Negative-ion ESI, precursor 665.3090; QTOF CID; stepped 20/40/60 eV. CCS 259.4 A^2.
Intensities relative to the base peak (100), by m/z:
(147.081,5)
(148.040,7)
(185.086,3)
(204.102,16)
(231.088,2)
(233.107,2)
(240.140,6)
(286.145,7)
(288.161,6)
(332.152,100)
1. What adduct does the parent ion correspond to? [2M-H]-
2. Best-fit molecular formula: C18H23NO5
3. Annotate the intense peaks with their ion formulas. 332.152 C18H22NO5-, 288.161 C17H22NO3-, 286.145 C17H20NO3-, 204.102 C12H14NO2-, 148.040 C8H6NO2-
4. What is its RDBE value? 8
5. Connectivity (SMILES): O=C(c1ccc(OCC2CC2)cc1)N(CC(=O)O)C1CCOCC1
